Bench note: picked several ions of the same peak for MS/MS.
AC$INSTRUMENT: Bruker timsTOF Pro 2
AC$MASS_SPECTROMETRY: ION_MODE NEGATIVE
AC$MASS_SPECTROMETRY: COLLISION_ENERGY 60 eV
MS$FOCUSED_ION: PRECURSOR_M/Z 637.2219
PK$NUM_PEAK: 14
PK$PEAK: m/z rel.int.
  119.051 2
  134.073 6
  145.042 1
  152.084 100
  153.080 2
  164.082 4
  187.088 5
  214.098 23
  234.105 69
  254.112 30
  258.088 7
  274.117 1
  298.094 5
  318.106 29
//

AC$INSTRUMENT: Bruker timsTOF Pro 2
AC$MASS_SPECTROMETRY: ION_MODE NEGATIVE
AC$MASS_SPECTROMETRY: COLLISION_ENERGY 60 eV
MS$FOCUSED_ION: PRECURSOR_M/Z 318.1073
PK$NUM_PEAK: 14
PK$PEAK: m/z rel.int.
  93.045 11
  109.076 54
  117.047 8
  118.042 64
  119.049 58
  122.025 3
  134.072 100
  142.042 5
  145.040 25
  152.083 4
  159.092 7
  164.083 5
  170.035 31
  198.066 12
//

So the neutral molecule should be 319.1146 from 637.2219 as [2M-H]-, 319.1146 from 318.1073 as [M-H]-.
1. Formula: C13H16F3N3O3
2. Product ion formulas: from the [M-H]- precursor, 145.040 C8H5N2O-, 134.072 C7H8N3-, 118.042 C6H4N3-, 109.076 C6H9N2-, 93.045 C5H5N2-
3. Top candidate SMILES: CC(C)c1cc(C(=O)N2CC(C(=O)O)C(C(F)(F)F)C2)n[nH]1
